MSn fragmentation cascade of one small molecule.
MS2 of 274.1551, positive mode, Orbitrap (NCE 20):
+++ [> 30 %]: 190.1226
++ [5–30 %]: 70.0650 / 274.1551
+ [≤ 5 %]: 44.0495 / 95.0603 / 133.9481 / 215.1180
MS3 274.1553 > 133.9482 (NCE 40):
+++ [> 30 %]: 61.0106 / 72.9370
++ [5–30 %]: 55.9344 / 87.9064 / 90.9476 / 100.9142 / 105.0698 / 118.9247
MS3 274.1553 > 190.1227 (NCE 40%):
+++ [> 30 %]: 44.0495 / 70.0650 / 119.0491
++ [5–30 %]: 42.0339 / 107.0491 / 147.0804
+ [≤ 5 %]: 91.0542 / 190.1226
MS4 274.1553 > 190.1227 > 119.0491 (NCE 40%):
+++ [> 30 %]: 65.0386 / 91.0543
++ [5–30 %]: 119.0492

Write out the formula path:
C15H20N3O2+ -(C3H4N2O)-> C12H16NO+ -(C4H9N)-> C8H7O+
Question: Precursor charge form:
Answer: [M+H]+
Question: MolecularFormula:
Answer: C15H19N3O2
Question: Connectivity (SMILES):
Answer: Cc1nc(CN2CCC(c3ccc(O)cc3)CC2)no1
